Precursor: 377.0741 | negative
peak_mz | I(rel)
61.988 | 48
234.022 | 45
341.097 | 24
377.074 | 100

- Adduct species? [M+Cl]-
- Candidate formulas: C11H18N8OS2 (+0.6 ppm), C9H20FN6O3PS (+2.3 ppm), C18H18N2O3S (+2.6 ppm), C15H22ClF3OS (+4.4 ppm); 45 CHNOPSFCl formulas within 5 ppm
- What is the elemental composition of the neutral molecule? C18H18N2O3S
- Assign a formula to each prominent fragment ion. 341.097 C18H17N2O3S-; 234.022 C11H8NO3S-
- Number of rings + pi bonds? 11
- Can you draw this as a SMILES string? Cc1ccccc1NC(=O)NCC(O)c1ccc(-c2ccco2)s1
- Instrument: Orbitrap ID-X
- Energy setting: merged NCE 15/20/60
